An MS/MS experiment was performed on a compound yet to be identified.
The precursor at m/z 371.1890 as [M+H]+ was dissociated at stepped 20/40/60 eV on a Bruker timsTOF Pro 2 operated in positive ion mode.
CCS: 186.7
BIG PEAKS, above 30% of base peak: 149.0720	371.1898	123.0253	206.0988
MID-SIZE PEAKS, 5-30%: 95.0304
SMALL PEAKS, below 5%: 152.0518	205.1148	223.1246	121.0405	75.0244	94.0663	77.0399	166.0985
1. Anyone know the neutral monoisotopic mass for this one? 370.1805
2. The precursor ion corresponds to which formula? C20H24FN4O2+
3. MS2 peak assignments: 206.0988 C12H13FNO+; 123.0253 C7H4FO+; 95.0304 C6H4F+
4. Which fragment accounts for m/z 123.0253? C7H4FO+
5. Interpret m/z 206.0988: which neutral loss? C8H11N3O
6. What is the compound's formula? C20H23FN4O2
7. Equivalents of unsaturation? 11
8. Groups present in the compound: amide; benzene ring; piperidine; pyrazole; aryl fluoride
9. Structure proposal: O=C(NC1CCN(C(=O)c2ccccc2F)CC1)c1[nH]nc2c1CCCC2
